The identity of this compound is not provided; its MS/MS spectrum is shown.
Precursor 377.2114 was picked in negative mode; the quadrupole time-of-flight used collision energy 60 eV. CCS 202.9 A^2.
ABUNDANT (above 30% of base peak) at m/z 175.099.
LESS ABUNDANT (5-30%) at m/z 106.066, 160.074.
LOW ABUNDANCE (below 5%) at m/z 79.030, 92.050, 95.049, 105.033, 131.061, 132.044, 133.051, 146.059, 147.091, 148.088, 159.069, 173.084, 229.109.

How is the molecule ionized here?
[M-H]-
What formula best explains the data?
C21H26N6O
Which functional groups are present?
amide, tertiary amine, pyridine, piperidine
Connectivity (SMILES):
CC(C)c1nnc2ccc(NC(=O)C3CCCCN3Cc3ccncc3)cn12
